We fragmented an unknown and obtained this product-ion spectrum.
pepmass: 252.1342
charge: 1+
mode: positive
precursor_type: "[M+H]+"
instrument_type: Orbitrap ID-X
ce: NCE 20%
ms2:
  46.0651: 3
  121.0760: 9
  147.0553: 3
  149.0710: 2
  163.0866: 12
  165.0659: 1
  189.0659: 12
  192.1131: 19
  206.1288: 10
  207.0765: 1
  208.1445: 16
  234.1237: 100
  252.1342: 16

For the [M+H]+ case the neutral comes to 252.1342 - 1.0073 = 251.1269 Da.
Considering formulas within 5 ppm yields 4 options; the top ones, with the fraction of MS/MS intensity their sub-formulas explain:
C12H17N3O3 -0.3 ppm, 94%
C10H19F2N3S +0.6 ppm, 2%
C7H18ClN7O +3.1 ppm, 1%
C9H18FN3O4 -4.8 ppm, 1%
Result: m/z 234.1237 explained (C12H16N3O2+, C12H17N3O3); not explained (C10H19F2N3S).
Assigned: C12H17N3O3; ppm error -0.3; rings + double bonds 6.
Breaking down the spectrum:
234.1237 C12H16N3O2+, loss of water (H2O)
208.1445 C11H18N3O+, loss of carbon dioxide (CO2)
206.1288 C11H16N3O+, loss of formic acid (or H2O + CO) (CH2O2)
192.1131 C10H14N3O+, loss of C2H4O2
189.0659 C10H9N2O2+, loss of C2H9NO
163.0866 C9H11N2O+, loss of C3H7NO2
121.0760 C7H9N2+, loss of C5H9NO3
Possible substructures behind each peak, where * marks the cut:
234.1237 *C(=O)C1CCC(=O)N(CC)C1c1cnn(C)c1
208.1445 *C1CCC(=O)N(CC)C1c1cnn(C)c1
206.1288 *C1CCC(=O)N(CC)C1c1cnn(C)c1
Pretty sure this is CCN1C(=O)CCC(C(=O)O)C1c1cnn(C)c1 - formula checks out as C12H17N3O3.
